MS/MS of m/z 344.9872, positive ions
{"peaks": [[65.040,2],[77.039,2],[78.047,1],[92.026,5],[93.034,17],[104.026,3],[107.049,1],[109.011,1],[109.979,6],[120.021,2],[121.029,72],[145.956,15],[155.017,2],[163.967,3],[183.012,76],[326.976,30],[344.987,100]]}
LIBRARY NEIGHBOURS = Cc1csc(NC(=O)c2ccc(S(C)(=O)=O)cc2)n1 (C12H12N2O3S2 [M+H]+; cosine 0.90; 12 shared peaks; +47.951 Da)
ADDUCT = [M+H]+
FORMULA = C13H10Cl2N2O3S
FRAGMENTS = 326.976 C13H9Cl2N2O2S+, 183.012 C8H7O3S+, 145.956 C5H2Cl2N+, 109.979 C5HClN+
NAME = N-(3,5-dichloropyridin-2-yl)-4-methanesulfonylbenzamide
SMILES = CS(=O)(=O)c1ccc(C(=O)Nc2ncc(Cl)cc2Cl)cc1
INSTRUMENT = Bruker timsTOF Pro 2
COLLISION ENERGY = stepped 20/40/60 eV
CCS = 178.4
